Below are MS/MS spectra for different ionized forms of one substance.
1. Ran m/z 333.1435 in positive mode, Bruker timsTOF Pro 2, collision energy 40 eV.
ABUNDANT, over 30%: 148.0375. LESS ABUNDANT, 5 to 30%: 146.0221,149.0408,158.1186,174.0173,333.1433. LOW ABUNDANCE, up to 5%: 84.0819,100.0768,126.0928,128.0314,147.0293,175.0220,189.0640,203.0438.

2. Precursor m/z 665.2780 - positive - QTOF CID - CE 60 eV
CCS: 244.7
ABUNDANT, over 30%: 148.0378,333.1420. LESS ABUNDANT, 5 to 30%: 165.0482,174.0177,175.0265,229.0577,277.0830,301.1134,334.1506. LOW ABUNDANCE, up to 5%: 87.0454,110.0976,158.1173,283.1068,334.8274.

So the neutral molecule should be 332.1362 from 333.1435 as [M+H]+; 332.1354 from 665.2780 as [2M+H]+.
Give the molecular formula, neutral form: C15H19F3N2O3. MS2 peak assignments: from the [M+H]+ precursor, 174.0173 C7H3F3NO+, 158.1186 C8H16NO2+, 148.0375 C6H5F3N+, 146.0221 C6H3F3N+, 100.0768 C5H10NO+. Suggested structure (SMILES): COCC1CN(C(=O)c2ccncc2C(F)(F)F)CC(C)(C)O1. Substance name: 6-(methoxymethyl)-2,2-dimethyl-4-[3-(trifluoromethyl)pyridine-4-carbonyl]morpholine.
